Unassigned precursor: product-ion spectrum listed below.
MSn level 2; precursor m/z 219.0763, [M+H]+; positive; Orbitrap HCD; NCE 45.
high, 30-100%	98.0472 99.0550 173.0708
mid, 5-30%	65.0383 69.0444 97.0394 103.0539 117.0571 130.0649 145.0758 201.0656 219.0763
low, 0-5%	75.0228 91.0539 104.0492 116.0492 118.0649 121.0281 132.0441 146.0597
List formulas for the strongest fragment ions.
201.0656 C11H9N2O2+, 173.0708 C10H9N2O+, 99.0550 C4H7N2O+, 98.0472 C4H6N2O+, 65.0383 C5H5+
Assignment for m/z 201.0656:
C11H9N2O2+
Neutral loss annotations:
H2O (water) to 201.0656; CH2O2 (formic acid (or H2O + CO)) to 173.0708
Assigned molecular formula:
C11H10N2O3
Proposed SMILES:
Cn1ccnc1Oc1cccc(C(=O)O)c1
